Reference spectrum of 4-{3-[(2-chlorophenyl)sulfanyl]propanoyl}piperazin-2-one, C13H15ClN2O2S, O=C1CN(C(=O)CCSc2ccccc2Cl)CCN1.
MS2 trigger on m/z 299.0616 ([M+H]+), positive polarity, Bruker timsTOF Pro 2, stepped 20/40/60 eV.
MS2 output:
strong (>30%): 99.056 [C4H7N2O+] 101.071 [C4H9N2O+]
medium (5-30%): 72.045 [C3H6NO+] 108.003 [C6H4S+] 136.035 [C8H8S+] 142.972 [C6H4ClS+] 155.082 [C7H11N2O2+] 156.988 [C7H6ClS+] 171.003 [C8H8ClS+] 198.998 [C9H8ClOS+] 299.061 [C13H16ClN2O2S+]
weak (<5%): 73.077 [C3H9N2+] 98.060 [C5H8NO+] 127.087 [C6H11N2O+] 135.027 [C8H7S+] 242.040 [C11H13ClNOS+]
CCS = 166.5
